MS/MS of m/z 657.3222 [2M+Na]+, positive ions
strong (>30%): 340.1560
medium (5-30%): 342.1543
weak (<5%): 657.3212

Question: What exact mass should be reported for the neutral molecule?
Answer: 317.1661
Question: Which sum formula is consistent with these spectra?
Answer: C15H27NO4S
Question: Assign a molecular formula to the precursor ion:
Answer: C30H54N2NaO8S2+
Question: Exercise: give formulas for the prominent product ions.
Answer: 340.1560 C15H27NNaO4S+
Question: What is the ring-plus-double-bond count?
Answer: 3
Question: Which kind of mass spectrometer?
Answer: Bruker timsTOF Pro 2
Question: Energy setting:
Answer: 20 eV
Question: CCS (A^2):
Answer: 255.6
